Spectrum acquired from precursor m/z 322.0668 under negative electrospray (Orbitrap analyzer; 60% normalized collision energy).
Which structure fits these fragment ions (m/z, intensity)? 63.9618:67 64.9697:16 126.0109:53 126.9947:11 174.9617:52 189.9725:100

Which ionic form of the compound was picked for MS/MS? [M-H]-. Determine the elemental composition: C16H18ClNO2S. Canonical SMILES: CC(CCc1ccccc1)NS(=O)(=O)c1ccc(Cl)cc1.
